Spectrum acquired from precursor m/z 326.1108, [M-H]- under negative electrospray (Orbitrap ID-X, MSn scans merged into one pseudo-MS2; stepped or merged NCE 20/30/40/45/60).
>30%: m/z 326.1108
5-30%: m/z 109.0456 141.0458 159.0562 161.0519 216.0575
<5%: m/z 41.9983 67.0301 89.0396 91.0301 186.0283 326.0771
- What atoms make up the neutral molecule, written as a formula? C18H15F2N3O
- Tentative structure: Cc1ccc(F)cc1C(=O)NCc1ccc(-n2ccnc2)c(F)c1
